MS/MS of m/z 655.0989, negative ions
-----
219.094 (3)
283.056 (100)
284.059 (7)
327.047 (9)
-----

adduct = [2M-H]-
formula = C13H13FN2O5S
fragments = 283.056 C12H12FN2O3S-
smiles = N#Cc1ccc(S(=O)(=O)N2CCOCC2CC(=O)O)cc1F
instrument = Bruker timsTOF Pro 2
collision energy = 40 eV
ccs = 227.2
